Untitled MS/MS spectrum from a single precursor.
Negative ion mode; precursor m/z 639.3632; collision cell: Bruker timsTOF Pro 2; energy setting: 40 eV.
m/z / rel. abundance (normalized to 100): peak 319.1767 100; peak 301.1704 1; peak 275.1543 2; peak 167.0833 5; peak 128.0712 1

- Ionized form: [2M-H]-
- Give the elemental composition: C16H24N4O3
- In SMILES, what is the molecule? CNC(=O)C1(NC(=O)c2n[nH]c3c2CC(C)OC3C)CCCC1
